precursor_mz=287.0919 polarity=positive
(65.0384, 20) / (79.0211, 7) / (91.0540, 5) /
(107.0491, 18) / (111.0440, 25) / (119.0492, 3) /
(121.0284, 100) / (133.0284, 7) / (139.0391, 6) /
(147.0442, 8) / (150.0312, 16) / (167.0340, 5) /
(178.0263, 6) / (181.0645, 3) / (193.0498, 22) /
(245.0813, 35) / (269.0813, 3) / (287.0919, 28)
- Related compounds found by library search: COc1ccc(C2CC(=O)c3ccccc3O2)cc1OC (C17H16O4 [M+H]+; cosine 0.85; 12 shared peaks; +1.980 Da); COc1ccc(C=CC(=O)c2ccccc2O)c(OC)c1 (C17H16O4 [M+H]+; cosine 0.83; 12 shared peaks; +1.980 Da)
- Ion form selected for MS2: [M+H]+
- Exact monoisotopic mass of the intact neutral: 286.0841
- Formulas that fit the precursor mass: C9H20ClN2O4P (-1.0 ppm), C16H14O5 (+1.7 ppm), C11H15ClN4O3 (+4.7 ppm); 19 CHNOPSFCl formulas within 5 ppm
- Based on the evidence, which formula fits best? C16H14O5
- Top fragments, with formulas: 245.0813 C14H13O4+, 193.0498 C10H9O4+, 150.0312 C8H6O3+, 147.0442 C9H7O2+, 121.0284 C7H5O2+, 111.0440 C6H7O2+, 107.0491 C7H7O+, 65.0384 C5H5+
- Are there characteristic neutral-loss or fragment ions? 147.0442 = coumaroyl acylium, 91.0540 = benzyl/tropylium
- Biosynthetic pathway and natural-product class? Shikimates and Phenylpropanoids / Flavonoids
- Annotated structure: COc1c(C=CC(=O)c2ccc(O)cc2)ccc(O)c1O
- Putative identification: Licochalcone B
- Taxonomic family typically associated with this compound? Fabaceae
- Instrument: Orbitrap ID-X
- Collision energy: merged NCE 20/60
